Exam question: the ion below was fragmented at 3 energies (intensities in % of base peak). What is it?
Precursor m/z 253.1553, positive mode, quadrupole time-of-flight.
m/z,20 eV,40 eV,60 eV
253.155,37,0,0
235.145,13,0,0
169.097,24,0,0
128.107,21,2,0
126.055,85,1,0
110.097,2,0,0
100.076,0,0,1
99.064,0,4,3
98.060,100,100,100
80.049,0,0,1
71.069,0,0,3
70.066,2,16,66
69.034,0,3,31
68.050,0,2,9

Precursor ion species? [M+H]+
Which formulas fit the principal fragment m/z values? 235.145 C13H19N2O2+, 169.097 C8H13N2O2+, 128.107 C7H14NO+, 126.055 C6H8NO2+, 98.060 C5H8NO+, 70.066 C4H8N+, 69.034 C4H5O+
Give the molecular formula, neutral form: C13H20N2O3
Elucidated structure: C1CCC(=O)N1CC(=O)N1CCOCC2(CC2)C1
Best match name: 1-(2-{5-oxa-8-azaspiro[2.6]nonan-8-yl}-2-oxoethyl)pyrrolidin-2-one
